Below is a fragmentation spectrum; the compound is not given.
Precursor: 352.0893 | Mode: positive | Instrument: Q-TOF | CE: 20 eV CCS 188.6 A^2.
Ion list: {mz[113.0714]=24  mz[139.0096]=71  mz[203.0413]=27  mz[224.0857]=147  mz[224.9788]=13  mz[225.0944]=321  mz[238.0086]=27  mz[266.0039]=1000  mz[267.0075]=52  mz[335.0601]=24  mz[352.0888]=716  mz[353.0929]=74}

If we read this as [M+H]+, the neutral should be 352.0893 - 1.0073 = 351.0820 Da.
Formula: C16H18ClN3O2S, +3.4 ppm, RDBE 9 (one of 107 candidates at 10 ppm).
Annotated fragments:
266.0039 C12H9ClNO2S+, loss of C4H10N2
224.0857 C10H14N3OS+, loss of C6H5ClO
Fragment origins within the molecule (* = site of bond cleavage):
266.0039 *C(=O)c1sc(COc2ccc(Cl)cc2)nc1C
224.0857 *Cc1nc(C)c(C(=O)N2CCC(N)C2)s1
Candidate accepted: Cc1nc(COc2ccc(Cl)cc2)sc1C(=O)N1CCC(N)C1, C16H18ClN3O2S.
